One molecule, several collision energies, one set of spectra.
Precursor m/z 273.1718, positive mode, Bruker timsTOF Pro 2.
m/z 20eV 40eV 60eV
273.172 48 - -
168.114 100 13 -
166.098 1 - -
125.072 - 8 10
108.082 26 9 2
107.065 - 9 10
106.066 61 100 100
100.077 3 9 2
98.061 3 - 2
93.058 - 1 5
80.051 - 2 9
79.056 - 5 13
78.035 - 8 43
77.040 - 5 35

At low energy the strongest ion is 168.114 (C8H14N3O+), but at high energy 106.066 (C7H8N+) outgrows it.
1. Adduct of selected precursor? [M+H]+
2. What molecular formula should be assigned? C15H20N4O
3. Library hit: 2-[(1H-pyrazol-1-yl)methyl]-4-[1-(pyridin-3-yl)ethyl]morpholine
4. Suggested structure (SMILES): CC(c1cccnc1)N1CCOC(Cn2cccn2)C1
